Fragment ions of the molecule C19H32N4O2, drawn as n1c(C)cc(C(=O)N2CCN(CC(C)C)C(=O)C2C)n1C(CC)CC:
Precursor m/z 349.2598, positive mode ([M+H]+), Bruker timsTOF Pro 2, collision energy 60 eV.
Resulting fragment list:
Big peaks, >30%: m/z 109.0403
Mid-size peaks, 5-30%: m/z 108.0567; 152.0825
Small peaks, <5%: m/z 100.1129; 178.0981; 208.1450
